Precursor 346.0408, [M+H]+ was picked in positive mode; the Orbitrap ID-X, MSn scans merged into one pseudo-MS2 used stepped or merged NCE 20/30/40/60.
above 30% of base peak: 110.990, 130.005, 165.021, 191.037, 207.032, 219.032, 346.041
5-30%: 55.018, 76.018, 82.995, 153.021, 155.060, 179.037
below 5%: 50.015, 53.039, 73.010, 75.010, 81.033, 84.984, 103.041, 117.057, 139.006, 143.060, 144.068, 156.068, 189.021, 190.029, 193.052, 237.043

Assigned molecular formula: C16H12ClN3O2S. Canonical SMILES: O=C(c1ccsc1)N1CCc2nc3ccc(Cl)cn3c(=O)c2C1.
